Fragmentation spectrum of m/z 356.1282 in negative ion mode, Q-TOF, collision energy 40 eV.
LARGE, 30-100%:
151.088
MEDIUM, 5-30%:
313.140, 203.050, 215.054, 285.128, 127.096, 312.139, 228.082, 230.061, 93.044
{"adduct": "[M-H]-", "neutral_mass": "357.1358", "precursor_ion": "C15H22N3O5S-", "fragments": "312.139 C14H22N3O3S-, 285.128 C13H21N2O3S-, 151.088 C8H11N2O-", "neutral_losses": "CO2 (carbon dioxide) to 312.139", "formula": "C15H23N3O5S", "rdbe": "6", "groups": "carboxylic acid; sulfonamide; pyrrolidine; pyrazole", "smiles": "CCC1C(C(=O)O)CCN1S(=O)(=O)c1cnn(C2CCOCC2)c1"}
